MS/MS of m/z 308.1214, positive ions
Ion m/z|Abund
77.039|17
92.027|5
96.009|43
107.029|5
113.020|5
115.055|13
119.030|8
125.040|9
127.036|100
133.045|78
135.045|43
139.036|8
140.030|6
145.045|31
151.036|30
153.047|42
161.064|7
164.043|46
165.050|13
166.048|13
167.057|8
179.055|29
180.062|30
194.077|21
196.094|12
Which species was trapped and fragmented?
[M+H]+
Formula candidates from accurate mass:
C17H19ClFNO (+0.7 ppm), C10H21N5O2S2 (+1.5 ppm), C15H15F2N3O2 (+2.9 ppm), C7H20ClF2N7S (-5.3 ppm), C18H14FN3O (+6.6 ppm); 36 CHNOPSFCl formulas within 10 ppm
Neutral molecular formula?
C15H15F2N3O2
What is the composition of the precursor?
C15H16F2N3O2+
Structure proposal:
CN1CCC(NC(=O)c2ccon2)C1c1ccc(F)c(F)c1
Instrument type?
Bruker timsTOF Pro 2
Energy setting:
60 eV
CCS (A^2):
171.0
